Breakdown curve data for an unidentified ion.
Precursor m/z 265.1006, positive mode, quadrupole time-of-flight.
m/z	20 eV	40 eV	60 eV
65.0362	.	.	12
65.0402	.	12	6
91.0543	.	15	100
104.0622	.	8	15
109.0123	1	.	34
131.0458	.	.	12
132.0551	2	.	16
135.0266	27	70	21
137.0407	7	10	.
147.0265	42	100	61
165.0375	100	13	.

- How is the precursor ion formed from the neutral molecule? [M+H]+
- Which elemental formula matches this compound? C13H16N2O2S
- Structure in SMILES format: CCSc1ccccc1C(=O)N1CCNC(=O)C1
